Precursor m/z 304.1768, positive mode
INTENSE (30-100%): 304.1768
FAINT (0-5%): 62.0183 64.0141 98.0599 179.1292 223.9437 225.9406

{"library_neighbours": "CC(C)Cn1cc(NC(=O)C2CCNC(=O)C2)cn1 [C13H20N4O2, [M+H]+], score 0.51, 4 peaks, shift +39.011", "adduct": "[M+H]+", "formula": "C15H21N5O2", "precursor_ion": "C15H22N5O2+", "rdbe": "8", "groups": "amide, lactam, piperazine, pyrimidine", "smiles": "Cc1nccc(N2CCN(C(=O)C3CCCC(=O)N3)CC2)n1", "instrument": "Orbitrap ID-X", "collision_energy": "NCE 20"}
